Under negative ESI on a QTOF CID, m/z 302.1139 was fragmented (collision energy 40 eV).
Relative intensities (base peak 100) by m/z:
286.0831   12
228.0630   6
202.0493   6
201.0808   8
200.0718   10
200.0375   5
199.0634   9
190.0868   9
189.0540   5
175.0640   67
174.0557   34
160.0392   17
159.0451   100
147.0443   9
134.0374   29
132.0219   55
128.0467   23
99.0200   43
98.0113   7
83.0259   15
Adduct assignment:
[M-H]-
Give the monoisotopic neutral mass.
303.1219
Any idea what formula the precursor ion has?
C15H16N3O4-
Major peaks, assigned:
175.0640 C10H9NO2-; 159.0451 C10H7O2-; 99.0200 C3H3N2O2-
m/z 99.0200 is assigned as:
C3H3N2O2-
Q: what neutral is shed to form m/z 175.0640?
C5H7N2O2
Which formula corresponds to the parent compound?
C15H17N3O4
Unsaturation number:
9
Substructures:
amide, methoxy, urea, benzene ring, furan
Give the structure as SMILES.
COc1cccc2cc(C(C)NC(=O)C3CNC(=O)N3)oc12
